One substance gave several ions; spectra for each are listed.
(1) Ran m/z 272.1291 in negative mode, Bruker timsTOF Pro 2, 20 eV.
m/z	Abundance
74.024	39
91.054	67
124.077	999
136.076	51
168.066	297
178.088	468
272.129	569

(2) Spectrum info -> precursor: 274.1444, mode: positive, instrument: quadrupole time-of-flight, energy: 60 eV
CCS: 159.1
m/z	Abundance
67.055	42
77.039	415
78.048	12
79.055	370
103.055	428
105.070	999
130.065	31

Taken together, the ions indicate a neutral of 273.1364 from 272.1291 as [M-H]-, 273.1371 from 274.1444 as [M+H]+.
formula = C16H19NO3
fragments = from the [M-H]- precursor, 178.088 C10H12NO2-, 168.066 C8H10NO3-, 136.076 C8H10NO-, 124.077 C7H10NO-, 91.054 C7H7-
smiles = O=C(O)CN(CCc1ccccc1)C(=O)C1CC=CC1
